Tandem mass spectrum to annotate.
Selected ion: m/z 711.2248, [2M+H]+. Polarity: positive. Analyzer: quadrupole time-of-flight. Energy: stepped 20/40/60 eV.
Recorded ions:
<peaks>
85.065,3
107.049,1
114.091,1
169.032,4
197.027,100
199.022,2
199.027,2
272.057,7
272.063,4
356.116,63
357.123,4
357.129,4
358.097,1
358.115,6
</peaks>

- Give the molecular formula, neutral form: C16H21NO6S
- Which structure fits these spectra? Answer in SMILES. Cc1ccc(S(C)(=O)=O)cc1C(=O)N(CC(=O)O)C1CCOCC1
